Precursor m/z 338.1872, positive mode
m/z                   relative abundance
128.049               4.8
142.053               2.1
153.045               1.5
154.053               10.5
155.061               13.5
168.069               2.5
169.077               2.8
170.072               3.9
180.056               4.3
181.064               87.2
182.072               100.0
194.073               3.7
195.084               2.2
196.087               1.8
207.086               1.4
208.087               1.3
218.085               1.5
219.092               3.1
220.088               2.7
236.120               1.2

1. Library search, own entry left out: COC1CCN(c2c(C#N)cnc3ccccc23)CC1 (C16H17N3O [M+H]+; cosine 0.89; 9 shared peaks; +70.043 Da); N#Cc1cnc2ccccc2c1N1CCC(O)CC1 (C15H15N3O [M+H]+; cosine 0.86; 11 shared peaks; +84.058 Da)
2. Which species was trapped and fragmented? [M+H]+
3. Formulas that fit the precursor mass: C11H25FN7O2P (+2.3 ppm), C20H23N3O2 (+2.7 ppm), C14H25F2N3O4 (-4.1 ppm); 30 CHNOPSFCl formulas within 10 ppm
4. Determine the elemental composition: C20H23N3O2
5. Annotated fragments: 182.072 C11H8N3+; 155.061 C10H7N2+; 154.053 C10H6N2+
6. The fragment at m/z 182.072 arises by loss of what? C9H16O2
7. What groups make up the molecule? nitrile; benzene ring; pyridine; piperidine
8. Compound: 4-{4-[(oxolan-3-yl)methoxy]piperidin-1-yl}quinoline-3-carbonitrile
9. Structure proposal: N#Cc1cnc2ccccc2c1N1CCC(OCC2CCOC2)CC1
10. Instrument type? Bruker timsTOF Pro 2
11. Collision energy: 60 eV
12. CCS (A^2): 177.2
